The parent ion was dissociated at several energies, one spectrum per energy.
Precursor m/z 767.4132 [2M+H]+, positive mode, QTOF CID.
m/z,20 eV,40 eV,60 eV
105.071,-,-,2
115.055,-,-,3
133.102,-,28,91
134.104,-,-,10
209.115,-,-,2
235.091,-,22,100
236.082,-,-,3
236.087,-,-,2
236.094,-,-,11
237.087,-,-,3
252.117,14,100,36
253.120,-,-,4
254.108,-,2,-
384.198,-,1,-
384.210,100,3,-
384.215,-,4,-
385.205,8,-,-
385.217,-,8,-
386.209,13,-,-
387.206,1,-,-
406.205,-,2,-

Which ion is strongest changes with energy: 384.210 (C22H30N3OS+) at the low end, 235.091 (C12H15N2OS+) at the high end.
Q: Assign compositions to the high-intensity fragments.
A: 384.210 C22H30N3OS+, 252.117 C12H18N3OS+, 235.091 C12H15N2OS+, 133.102 C10H13+
Q: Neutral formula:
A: C22H29N3OS
Q: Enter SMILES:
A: Cc1ccc(C(C)NC(=O)N2CCC(c3nc4c(s3)CCC4)CC2)cc1C
